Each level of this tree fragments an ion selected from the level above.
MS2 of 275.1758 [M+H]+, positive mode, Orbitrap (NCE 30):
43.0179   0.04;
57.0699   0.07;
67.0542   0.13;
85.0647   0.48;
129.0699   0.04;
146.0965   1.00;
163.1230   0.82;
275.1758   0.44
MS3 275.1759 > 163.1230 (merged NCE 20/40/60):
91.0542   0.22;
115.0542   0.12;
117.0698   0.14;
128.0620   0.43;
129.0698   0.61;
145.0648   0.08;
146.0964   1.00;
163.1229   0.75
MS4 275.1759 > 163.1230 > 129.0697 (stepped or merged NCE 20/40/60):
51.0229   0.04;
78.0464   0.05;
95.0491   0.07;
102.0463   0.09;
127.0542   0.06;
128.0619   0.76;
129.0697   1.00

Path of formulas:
C16H23N2O2+ -(C6H8O2)-> C10H15N2+ -(H6N2)-> C10H9+
Deduce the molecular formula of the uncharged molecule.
C16H22N2O2
Give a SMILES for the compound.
c1ccc(C2CN(C(=O)C3CCOCC3)CC2N)cc1
